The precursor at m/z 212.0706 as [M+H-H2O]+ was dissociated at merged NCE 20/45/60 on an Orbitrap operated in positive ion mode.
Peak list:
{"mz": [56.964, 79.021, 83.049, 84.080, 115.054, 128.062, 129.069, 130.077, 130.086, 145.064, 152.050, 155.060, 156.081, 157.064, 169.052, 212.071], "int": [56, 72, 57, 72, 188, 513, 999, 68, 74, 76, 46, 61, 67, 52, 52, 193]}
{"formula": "C13H11NO3", "smiles": "Cc1[nH]c(=O)c(C(=O)O)cc1-c1ccccc1"}
